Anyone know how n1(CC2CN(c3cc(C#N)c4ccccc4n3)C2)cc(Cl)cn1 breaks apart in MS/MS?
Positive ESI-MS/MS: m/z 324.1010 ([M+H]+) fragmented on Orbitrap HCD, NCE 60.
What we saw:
222.1027:22[C14H12N3+] 207.0791:5[C13H9N3+] 206.0713:3[C13H8N3+] 182.0712:100[C11H8N3+] 171.0553:27[C7H10ClN3+] 155.0602:3[C10H7N2+] 155.0369:8[C7H8ClN2+] 153.0446:5[C10H5N2+] 133.0162:2 119.0602:2[C7H7N2+] 115.0056:8[C4H4ClN2+]
